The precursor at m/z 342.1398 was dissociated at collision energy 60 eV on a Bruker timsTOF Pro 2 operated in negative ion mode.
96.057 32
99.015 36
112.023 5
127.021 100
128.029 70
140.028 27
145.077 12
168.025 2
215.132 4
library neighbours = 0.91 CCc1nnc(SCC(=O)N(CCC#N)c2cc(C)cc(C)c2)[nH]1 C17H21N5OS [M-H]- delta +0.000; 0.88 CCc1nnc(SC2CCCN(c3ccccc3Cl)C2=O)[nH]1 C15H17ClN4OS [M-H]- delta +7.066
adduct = [M-H]-
neutral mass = 343.1467
formula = C17H21N5OS
fragments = 140.028 C5H6N3S-; 128.029 C4H6N3S-; 96.057 C4H6N3-
smiles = CCc1nnc(SCC(=O)N(CCC#N)c2ccc(C)c(C)c2)[nH]1
